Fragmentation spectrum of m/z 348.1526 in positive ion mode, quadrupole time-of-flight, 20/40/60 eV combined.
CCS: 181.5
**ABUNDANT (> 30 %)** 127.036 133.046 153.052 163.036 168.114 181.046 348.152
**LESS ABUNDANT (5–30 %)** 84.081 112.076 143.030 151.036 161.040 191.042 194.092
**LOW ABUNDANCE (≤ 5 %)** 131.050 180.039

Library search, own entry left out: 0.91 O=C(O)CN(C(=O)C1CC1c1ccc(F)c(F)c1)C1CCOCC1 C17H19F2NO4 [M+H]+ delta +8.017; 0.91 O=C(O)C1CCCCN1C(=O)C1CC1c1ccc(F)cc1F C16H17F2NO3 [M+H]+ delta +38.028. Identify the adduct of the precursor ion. [M+H]+. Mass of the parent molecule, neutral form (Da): 347.1445. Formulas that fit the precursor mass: C20H23ClFNO (+0.3 ppm), C18H19F2N3O2 (+2.3 ppm), C23H22ClN (+3.6 ppm), C11H25NO11 (+7.4 ppm), C17H27ClFNOS (-9.4 ppm); 61 CHNOPSFCl formulas within 10 ppm. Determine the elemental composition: C18H19F2N3O2. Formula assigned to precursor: C18H20F2N3O2+. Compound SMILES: Cc1noc(C2CCN(C(=O)C3CC3c3cccc(F)c3F)CC2)n1. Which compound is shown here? 1-[2-(2,3-difluorophenyl)cyclopropanecarbonyl]-4-(3-methyl-1,2,4-oxadiazol-5-yl)piperidine.
